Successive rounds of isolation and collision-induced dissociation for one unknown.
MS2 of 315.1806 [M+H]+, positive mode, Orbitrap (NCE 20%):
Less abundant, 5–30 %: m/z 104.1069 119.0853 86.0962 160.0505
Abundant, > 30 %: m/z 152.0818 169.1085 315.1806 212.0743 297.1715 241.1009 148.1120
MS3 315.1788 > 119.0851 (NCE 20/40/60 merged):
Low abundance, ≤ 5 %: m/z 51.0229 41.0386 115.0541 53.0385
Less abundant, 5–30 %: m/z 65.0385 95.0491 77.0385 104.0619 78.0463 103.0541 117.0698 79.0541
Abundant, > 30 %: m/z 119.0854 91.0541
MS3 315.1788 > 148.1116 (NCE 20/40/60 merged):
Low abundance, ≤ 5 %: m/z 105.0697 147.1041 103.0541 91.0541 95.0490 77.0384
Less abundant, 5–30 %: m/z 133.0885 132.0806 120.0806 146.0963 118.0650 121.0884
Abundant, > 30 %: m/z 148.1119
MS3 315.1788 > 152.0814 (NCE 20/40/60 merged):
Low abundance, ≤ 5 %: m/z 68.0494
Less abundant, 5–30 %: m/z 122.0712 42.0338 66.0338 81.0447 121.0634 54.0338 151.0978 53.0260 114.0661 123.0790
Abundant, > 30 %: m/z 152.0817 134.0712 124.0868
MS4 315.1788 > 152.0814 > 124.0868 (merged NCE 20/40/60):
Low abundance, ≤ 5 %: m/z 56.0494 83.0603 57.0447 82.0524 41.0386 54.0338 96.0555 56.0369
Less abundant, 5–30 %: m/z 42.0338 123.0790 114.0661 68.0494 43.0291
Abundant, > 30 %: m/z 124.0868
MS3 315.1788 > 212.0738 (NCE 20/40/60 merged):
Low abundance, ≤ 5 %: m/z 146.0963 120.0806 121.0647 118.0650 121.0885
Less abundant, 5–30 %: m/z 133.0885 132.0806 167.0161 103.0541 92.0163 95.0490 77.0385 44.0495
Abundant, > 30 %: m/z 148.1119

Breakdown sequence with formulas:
C17H23N4O2+ -(C8H12N4O2)-> C9H11+
C17H23N4O2+ -(C7H9N3O2)-> C10H14N+
C17H23N4O2+ -(C10H13NO)-> C7H10N3O+ -(CO)-> C6H10N3+
{"formula": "C17H22N4O2", "smiles": "Cc1nc(C2COCC2NC(=O)Cc2ccc(C)c(C)c2)n[nH]1"}
